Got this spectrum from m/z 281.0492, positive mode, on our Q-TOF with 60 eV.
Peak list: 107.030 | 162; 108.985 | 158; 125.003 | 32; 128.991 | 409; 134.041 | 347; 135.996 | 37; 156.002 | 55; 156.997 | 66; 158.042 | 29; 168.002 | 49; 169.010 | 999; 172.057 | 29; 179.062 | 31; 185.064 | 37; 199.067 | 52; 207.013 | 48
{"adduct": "[M+H]+", "formula": "C13H10ClFN2O2", "smiles": "O=C(O)c1nn(-c2ccc(Cl)cc2F)c2c1CCC2"}
